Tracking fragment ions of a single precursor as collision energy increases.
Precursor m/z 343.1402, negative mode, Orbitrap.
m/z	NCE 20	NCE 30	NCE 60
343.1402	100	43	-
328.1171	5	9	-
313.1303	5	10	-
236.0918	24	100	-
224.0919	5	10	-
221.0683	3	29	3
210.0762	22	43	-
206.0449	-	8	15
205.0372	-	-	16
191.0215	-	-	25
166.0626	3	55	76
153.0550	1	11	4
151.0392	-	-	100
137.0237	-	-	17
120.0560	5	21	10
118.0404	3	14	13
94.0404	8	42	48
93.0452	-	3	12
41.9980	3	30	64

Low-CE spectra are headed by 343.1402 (C17H19N4O4-); high-CE spectra are headed by 151.0392 (C8H7O3-).
ADDUCT	[M-H]-
FRAGMENTS	313.1303 C16H17N4O3-, 236.0918 C12H14NO4-, 210.0762 C10H12NO4-, 206.0449 C10H8NO4-, 153.0550 C8H9O3-, 151.0392 C8H7O3-, 120.0560 C6H6N3-, 118.0404 C6H4N3-
FORMULA	C17H20N4O4
SMILES	COc1cc(C(=O)NC2CN(c3cnccn3)C2)cc(OC)c1OC
NAME	3,4,5-trimethoxy-N-[1-(pyrazin-2-yl)azetidin-3-yl]benzamide
